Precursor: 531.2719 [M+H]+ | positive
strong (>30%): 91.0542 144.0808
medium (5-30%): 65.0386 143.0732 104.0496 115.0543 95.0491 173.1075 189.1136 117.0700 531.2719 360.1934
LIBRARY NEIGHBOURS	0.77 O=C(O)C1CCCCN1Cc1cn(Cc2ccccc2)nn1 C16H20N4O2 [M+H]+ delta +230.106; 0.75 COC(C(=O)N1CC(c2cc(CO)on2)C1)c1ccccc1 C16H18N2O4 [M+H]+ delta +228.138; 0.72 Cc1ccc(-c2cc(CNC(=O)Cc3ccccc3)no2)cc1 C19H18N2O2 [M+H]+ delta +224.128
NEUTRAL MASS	530.2655
FORMULA	C30H30N10
GROUPS	tertiary amine, benzene ring
SMILES	c1ccc(Cn2cc(CN(Cc3cn(Cc4ccccc4)nn3)Cc3cn(Cc4ccccc4)nn3)nn2)cc1
INSTRUMENT	Orbitrap ID-X, MSn scans merged into one pseudo-MS2
COLLISION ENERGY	NCE 20/30/40/60 merged
